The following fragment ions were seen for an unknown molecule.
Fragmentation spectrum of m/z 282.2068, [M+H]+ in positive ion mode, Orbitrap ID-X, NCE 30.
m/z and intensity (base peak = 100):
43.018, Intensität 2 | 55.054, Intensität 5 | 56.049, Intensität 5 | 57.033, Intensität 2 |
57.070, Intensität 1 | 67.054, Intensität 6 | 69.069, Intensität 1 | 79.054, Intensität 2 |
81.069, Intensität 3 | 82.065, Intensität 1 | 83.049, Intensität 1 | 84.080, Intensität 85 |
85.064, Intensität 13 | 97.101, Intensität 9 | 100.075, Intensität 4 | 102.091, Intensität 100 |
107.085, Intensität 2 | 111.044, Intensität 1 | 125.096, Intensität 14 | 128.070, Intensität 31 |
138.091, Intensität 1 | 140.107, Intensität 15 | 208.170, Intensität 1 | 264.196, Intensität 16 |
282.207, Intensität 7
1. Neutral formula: C16H27NO3
2. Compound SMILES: CC=CCCCCC(=O)C(C)C(=O)N1CCCC1CO
